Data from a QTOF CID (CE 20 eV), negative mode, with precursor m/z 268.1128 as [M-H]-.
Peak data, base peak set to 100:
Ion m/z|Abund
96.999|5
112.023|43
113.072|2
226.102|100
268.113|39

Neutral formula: C12H19N3O2S. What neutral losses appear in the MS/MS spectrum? C2H2O (ketene) to 226.102. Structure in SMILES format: CCc1csc(C(C)NC(=O)C(C)NC(C)=O)n1.
